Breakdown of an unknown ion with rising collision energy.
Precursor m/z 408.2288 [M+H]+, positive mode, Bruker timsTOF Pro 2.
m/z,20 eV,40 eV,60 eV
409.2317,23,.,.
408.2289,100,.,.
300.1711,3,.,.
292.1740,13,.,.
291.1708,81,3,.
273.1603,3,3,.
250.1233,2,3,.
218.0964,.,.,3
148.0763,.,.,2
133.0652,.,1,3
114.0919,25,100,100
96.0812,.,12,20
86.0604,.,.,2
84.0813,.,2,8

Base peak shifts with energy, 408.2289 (C24H30N3O3+) first, then 114.0919 (C6H12NO+) at the top of the ramp.
Question: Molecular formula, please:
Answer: C24H29N3O3
Question: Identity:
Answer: 2-(3-hydroxypiperidin-1-yl)-N-[2-(1H-indol-3-yl)-2-(4-methoxyphenyl)ethyl]acetamide
Question: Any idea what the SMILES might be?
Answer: COc1ccc(C(CNC(=O)CN2CCCC(O)C2)c2c[nH]c3ccccc23)cc1
